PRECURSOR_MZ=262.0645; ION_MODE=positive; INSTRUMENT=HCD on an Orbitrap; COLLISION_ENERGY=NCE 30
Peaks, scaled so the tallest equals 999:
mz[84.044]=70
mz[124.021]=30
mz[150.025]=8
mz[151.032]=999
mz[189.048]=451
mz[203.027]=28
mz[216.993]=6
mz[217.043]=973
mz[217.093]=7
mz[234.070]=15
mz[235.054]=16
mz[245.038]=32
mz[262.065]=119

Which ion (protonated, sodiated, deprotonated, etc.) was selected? [M+H]+
Q: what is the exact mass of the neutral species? 261.0572
Suggest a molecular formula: C12H11N3O2S
Functional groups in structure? imide, benzene ring, thiazole
Elucidated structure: O=C1CCC(Nc2nc3ccccc3s2)C(=O)N1
